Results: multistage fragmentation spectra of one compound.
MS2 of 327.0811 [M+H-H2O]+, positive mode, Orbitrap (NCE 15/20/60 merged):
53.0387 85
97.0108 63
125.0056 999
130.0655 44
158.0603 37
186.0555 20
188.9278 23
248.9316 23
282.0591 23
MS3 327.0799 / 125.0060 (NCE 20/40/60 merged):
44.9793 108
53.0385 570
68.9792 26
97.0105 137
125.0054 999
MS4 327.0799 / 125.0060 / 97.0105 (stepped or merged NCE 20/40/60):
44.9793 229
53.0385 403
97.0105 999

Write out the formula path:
C17H15N2O3S+, minus C11H10N2O2 gives C6H5OS+, minus CO gives C5H5S+
Q: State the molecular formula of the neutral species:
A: C17H16N2O4S
Q: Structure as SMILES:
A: Cc1ccc(C(=O)CC2(O)C(=O)N(CC(N)=O)c3ccccc32)s1
Q: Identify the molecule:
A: 2-{3-hydroxy-3-[2-(5-methylthiophen-2-yl)-2-oxoethyl]-2-oxo-2,3-dihydro-1H-indol-1-yl}acetamide
